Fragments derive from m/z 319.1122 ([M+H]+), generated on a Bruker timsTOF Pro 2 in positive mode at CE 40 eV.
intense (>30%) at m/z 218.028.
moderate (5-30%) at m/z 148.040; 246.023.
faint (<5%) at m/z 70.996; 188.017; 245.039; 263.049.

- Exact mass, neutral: 318.1038
- Ion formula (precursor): C16H19N2O3S+
- Can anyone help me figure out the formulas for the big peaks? 246.023 C12H8NO3S+; 218.028 C11H8NO2S+
- Composition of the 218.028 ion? C11H8NO2S+
- Assign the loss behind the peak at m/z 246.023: C4H11N
- Assigned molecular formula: C16H18N2O3S
- Rings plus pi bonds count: 9
- What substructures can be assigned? amide, benzene ring, thiazole
- Can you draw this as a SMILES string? CC(C)(C)NC(=O)Cc1csc(-c2ccc3c(c2)OCO3)n1
